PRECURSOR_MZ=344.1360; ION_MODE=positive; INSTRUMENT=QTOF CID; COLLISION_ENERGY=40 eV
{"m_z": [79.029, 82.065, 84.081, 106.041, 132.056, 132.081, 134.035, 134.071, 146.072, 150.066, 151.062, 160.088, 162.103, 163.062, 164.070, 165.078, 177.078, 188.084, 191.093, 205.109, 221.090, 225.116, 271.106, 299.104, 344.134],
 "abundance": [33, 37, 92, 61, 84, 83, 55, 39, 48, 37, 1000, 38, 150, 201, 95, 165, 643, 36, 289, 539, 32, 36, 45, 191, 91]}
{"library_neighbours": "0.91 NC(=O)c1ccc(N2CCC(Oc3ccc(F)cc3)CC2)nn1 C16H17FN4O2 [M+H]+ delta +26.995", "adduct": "[M+H]+", "candidate_formulas": "C16H17N5O4 (+2.0 ppm), C15H22ClN3O4 (-3.4 ppm), C15H20F2N3O2P (+7.6 ppm), C11H15F2N9O2 (-8.6 ppm); 56 CHNOPSFCl formulas within 10 ppm", "formula": "C16H17N5O4", "rdbe": "11", "smiles": "NC(=O)c1ccc(N2CCC(Oc3ccc([N+](=O)[O-])cc3)CC2)nn1"}
